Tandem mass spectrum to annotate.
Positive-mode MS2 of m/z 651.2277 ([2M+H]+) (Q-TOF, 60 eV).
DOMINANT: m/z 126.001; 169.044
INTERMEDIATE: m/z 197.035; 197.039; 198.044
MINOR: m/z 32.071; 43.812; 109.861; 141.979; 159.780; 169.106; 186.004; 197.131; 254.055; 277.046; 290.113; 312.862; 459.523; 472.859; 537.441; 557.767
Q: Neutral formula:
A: C14H19N3O4S
Q: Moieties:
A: carboxylic acid, amide, piperidine
Q: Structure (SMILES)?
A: Cc1nscc1C(=O)N(C)CC(=O)N1CCC(C(=O)O)CC1
